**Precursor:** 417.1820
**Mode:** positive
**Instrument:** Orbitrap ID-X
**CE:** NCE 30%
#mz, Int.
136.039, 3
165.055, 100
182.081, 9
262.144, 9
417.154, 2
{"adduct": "[M+H]+", "formula": "C22H25FN2O5", "groups": "amide; methoxy; carbamate; benzene ring; aryl fluoride", "smiles": "COc1ccc(C(=O)NC2CCCC(OC(=O)Nc3ccc(F)cc3)C2)c(OC)c1"}
